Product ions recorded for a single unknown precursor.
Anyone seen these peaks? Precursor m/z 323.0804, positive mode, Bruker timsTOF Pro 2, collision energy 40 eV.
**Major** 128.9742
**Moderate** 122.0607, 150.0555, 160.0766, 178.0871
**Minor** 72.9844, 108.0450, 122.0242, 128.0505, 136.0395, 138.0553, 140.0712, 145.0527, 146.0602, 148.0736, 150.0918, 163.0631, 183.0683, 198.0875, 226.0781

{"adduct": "[M+H]+", "formula": "C15H15ClN2O4", "smiles": "COc1ccc(C2OCCC2NC(=O)c2ccc(Cl)o2)cn1"}
